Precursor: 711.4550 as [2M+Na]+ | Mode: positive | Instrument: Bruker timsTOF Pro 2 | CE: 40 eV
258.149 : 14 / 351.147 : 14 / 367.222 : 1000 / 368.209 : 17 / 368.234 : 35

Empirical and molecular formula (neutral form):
C18H28N6O
